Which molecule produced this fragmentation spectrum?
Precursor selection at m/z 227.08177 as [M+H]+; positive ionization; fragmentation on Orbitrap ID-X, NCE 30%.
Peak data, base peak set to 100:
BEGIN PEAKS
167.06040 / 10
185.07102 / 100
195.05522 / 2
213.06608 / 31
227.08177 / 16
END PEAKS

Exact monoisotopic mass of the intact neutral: 226.0742. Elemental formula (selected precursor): C13H11N2O2+. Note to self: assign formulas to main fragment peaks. 213.06608 C12H9N2O2+; 185.07102 C11H9N2O+; 167.06040 C11H7N2+. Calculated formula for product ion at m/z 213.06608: C12H9N2O2+. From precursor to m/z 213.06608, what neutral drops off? CH2. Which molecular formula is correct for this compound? C13H10N2O2. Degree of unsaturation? 10. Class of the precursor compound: Alkaloids and derivatives / Harmala alkaloids. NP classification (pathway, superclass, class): Alkaloids > Tryptophan alkaloids > Carboline alkaloids. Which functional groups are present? ester, methoxy, benzene ring, pyridine, indole. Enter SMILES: COC(=O)c1nccc2c1[nH]c1ccccc12. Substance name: Methyl 9H-pyrido(3,4-b)indole-1-carboxylate.
